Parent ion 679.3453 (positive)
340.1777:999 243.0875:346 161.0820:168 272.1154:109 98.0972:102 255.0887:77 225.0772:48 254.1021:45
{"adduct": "[2M+H]+", "formula": "C18H21N5O2", "fragments": "340.1777 C18H22N5O2+; 272.1154 C13H14N5O2+; 243.0875 C12H11N4O2+; 161.0820 C8H9N4+; 98.0972 C6H12N+", "smiles": "O=C(Nc1ccccc1-c1nnc[nH]1)C1CC(=O)N(C2CCCC2)C1", "name": "1-cyclopentyl-5-oxo-N-[2-(4H-1,2,4-triazol-3-yl)phenyl]pyrrolidine-3-carboxamide", "instrument": "Bruker timsTOF Pro 2", "collision_energy": "40 eV", "ccs": "252.6"}
